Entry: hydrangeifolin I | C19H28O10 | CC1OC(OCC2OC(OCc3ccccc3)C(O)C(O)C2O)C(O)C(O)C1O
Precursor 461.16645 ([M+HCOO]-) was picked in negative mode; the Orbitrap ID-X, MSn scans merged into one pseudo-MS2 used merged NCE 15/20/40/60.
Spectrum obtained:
[269.10184/100(C13H17O6-) 415.15903/64(C19H27O10-) 161.04559/35(C6H9O5-) 44.99790/22(CHO2-) 101.02441/20(C4H5O3-) 59.01365/14(C2H3O2-) 71.01367/12(C3H3O2-) 461.16525/9]
